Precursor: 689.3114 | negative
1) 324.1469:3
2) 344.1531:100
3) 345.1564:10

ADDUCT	[2M-H]-
FORMULA	C17H20FN5O2
GROUPS	amide; tertiary amine; pyridine; pyrrolidine; pyrimidine
SMILES	CN(CC1CC(F)CN1Cc1cncnc1)C(=O)c1cccnc1O
INSTRUMENT	Bruker timsTOF Pro 2
COLLISION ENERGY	40 eV
CCS	253.2
